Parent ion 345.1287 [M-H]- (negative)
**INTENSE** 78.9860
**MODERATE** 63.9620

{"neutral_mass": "346.1351", "formula": "C18H22N2O3S", "fragments": "78.9860 CH3O2S-; 63.9620 O2S-", "smiles": "CC(NC(=O)N1CCC(S(C)(=O)=O)C1)c1ccc2ccccc2c1", "instrument": "Bruker timsTOF Pro 2", "collision_energy": "60 eV", "ccs": "185.0"}
